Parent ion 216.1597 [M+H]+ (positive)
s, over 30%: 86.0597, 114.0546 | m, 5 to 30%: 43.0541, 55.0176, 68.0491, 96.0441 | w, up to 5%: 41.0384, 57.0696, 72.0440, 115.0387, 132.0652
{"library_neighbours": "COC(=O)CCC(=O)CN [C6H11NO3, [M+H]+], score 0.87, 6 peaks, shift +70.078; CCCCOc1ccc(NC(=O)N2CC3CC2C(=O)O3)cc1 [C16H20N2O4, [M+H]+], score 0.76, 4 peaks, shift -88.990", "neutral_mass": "215.1521", "candidate_formulas": "C11H21NO3 (+1.3 ppm)", "formula": "C11H21NO3", "class": "Amino acids, peptides, and analogues", "smiles": "C(CCCCC)OC(=O)CCC(=O)CN", "name": "Hexaminolevulinate", "instrument": "Orbitrap ID-X", "collision_energy": "NCE 30"}
